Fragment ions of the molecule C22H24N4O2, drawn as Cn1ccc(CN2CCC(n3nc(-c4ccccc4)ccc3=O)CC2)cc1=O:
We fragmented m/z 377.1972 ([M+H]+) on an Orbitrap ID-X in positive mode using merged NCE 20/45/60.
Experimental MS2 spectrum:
MZ, Rel. Int., ion
55.054, 0.044, C4H7+
94.065, 0.191, C6H8N+
108.081, 0.069, 
122.060, 0.076, C7H8NO+
123.068, 0.037, 
134.096, 0.158, 
136.075, 0.039, C8H10NO+
136.112, 0.032, 
151.086, 0.119, C8H11N2O+
162.091, 0.037, C10H12NO+
163.086, 0.054, C9H11N2O+
173.071, 0.033, C10H9N2O+
177.138, 0.077, C11H17N2+
205.133, 0.531, C12H17N2O+
239.118, 0.044, C15H15N2O+
377.197, 1.000, C22H25N4O2+
